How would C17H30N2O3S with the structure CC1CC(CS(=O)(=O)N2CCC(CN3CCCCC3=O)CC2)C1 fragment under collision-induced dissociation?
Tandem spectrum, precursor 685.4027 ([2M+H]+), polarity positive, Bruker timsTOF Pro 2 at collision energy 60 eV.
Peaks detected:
197.165 999
98.097 386
180.139 133
192.126 119
83.086 92
162.058 46
225.106 44
244.137 35
112.076 28
126.037 24
CCS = 256.8
